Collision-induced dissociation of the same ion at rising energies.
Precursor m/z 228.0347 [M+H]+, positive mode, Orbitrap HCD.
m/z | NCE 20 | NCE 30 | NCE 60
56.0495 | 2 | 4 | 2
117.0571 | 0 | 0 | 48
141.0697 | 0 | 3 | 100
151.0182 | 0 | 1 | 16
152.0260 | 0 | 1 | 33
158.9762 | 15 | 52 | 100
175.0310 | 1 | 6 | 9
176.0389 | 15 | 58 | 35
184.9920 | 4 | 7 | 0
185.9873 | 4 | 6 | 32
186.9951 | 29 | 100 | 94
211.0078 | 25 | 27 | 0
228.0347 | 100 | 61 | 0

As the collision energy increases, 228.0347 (C11H12Cl2N+) gives way to 158.9762 (C7H5Cl2+) as the dominant ion.
formula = C11H11Cl2N
smiles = Clc1ccc(C23CNCC2C3)cc1Cl
name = Amitifadine
